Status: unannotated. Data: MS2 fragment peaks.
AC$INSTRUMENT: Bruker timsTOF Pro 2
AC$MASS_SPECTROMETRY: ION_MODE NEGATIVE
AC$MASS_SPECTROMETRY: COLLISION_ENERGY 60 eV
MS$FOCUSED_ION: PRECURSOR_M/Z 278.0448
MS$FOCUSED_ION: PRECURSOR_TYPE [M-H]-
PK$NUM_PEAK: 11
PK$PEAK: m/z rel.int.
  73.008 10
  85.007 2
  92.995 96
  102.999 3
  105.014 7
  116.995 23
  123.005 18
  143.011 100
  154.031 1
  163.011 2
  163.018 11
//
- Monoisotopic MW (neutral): 279.0519
- Which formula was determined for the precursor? C11H8F4NO3-
- Note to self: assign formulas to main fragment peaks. 163.018 C7H3F4-; 143.011 C7H2F3-; 123.005 C7HF2-; 105.014 C7H2F-; 73.008 C6H-
- m/z 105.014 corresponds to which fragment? C7H2F-
- For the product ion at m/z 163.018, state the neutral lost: C4H5NO3
- Anyone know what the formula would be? C11H9F4NO3
- rdbe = 6
- Which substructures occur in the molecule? carboxylic acid, amide, benzene ring, trifluoromethyl, aryl fluoride
- Suggested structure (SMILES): c1(C(=O)NC(C)C(=O)O)cc(F)cc(C(F)(F)F)c1
